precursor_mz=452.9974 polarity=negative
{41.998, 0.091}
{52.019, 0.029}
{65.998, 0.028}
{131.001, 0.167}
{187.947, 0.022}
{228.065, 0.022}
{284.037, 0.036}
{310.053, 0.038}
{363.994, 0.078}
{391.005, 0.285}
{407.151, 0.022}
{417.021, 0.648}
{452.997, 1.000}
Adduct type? [M-H]-. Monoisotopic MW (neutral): 454.0060. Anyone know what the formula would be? C18H15ClN2O6S2. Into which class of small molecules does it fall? Benzodioxoles. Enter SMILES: Cc1cc2c(cc1CC(=O)c1sccc1S(=O)(=O)Nc1onc(C)c1Cl)OCO2. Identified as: Sitaxsentan. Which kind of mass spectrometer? Orbitrap ID-X. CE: NCE 20.
